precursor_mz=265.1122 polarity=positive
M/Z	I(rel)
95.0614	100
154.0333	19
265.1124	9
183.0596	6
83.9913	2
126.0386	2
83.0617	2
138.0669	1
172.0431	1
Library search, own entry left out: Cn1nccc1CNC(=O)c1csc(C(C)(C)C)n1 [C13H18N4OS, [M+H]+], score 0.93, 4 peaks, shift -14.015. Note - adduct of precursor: [M+H]+. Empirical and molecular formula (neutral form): C12H16N4OS. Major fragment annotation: 183.0596 C8H11N2OS+, 154.0333 C7H8NOS+, 95.0614 C5H7N2+. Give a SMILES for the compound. CC(C)c1nc(C(=O)NCc2cnn(C)c2)cs1. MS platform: Bruker timsTOF Pro 2. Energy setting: stepped 20/40/60 eV. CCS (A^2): 170.7.
